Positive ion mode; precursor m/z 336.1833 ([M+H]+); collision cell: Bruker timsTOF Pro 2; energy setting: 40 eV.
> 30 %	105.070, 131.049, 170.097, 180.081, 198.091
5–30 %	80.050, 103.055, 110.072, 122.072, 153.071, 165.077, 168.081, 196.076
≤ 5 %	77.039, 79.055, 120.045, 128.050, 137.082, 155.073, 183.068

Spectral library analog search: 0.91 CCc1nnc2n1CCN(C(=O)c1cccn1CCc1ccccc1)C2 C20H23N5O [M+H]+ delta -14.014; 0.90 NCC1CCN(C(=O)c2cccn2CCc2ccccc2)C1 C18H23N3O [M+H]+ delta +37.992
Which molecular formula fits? C19H21N5O
Which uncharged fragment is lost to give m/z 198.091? C6H10N4
Detected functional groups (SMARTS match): amide; benzene ring
Report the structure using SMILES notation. c1ccn(CCc2ccccc2)c1C(=O)NCc1nnc2n1CCC2
